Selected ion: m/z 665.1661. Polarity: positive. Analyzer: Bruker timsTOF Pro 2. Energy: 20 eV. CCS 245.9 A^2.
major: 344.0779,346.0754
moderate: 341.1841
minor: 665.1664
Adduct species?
[2M+Na]+
Anyone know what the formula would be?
C15H16ClN3O3
